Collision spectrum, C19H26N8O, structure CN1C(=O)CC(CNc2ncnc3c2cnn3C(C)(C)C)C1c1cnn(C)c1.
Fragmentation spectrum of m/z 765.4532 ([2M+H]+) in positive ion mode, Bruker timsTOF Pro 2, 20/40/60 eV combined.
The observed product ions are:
383.2300 100
327.1667 23
148.0632 7
192.1119 2
